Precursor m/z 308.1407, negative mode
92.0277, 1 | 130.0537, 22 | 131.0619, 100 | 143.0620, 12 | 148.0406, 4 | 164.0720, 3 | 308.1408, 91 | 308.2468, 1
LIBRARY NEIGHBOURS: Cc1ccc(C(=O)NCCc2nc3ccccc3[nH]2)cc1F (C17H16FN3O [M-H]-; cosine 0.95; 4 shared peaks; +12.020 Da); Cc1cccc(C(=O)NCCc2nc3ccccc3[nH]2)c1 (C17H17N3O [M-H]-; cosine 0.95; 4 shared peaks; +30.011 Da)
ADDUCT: [M-H]-
FORMULA: C18H19N3O2
FRAGMENTS: 148.0406 C8H6NO2-; 143.0620 C9H7N2-; 131.0619 C8H7N2-; 130.0537 C8H6N2-
GROUPS: amide, benzene ring, imidazole
SMILES: CCOc1ccc(C(=O)NCCc2nc3ccccc3[nH]2)cc1
INSTRUMENT: Bruker timsTOF Pro 2
COLLISION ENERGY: 20/40/60 eV combined
CCS: 181.6
